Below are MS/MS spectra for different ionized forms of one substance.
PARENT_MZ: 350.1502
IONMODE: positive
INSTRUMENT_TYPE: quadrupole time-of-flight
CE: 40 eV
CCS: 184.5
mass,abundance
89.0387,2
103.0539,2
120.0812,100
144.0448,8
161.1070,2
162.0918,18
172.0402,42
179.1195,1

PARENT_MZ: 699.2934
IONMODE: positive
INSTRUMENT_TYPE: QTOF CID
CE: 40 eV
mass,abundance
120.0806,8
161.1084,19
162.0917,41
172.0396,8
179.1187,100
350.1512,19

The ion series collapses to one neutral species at 349.1429 from 350.1502 as [M+H]+; 349.1431 from 699.2934 as [2M+H]+.
What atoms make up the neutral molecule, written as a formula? C20H19N3O3. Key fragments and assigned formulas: from the [M+H]+ precursor, 172.0402 C10H6NO2+; 162.0918 C10H12NO+; 144.0448 C9H6NO+; 120.0812 C8H10N+. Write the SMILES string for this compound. CC(=O)NCC(NC(=O)c1c[nH]c(=O)c2ccccc12)c1ccccc1.
